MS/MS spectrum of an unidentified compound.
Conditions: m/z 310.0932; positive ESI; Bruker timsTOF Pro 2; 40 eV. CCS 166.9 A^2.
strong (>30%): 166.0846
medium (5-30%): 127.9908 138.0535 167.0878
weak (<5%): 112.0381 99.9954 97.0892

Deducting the [M+H]+ adduct from the precursor gives 310.0932 - 1.0073 = 309.0859 Da.
48 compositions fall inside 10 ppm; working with C12H15ClF3N3O (+1.1 ppm; RDBE 5).
Can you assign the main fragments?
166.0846 C7H11F3N+, loss of C5H5ClN2O
138.0535 C5H7F3N+, loss of C7H9ClN2O
127.9908 C5H3ClNO+, loss of C7H13F3N2
112.0381 C3H5F3N+, loss of C9H11ClN2O
Interpreted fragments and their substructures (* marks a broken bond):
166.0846 *C1CCC(C(F)(F)F)N(C)C1
127.9908 *C(=O)c1cc(Cl)c[nH]1
112.0381 *C(N(*)C)C(F)(F)F
Structure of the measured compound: 4-chloro-N-[1-methyl-6-(trifluoromethyl)piperidin-3-yl]-1H-pyrrole-2-carboxamide, C12H15ClF3N3O, CN1CC(NC(=O)c2cc(Cl)c[nH]2)CCC1C(F)(F)F.
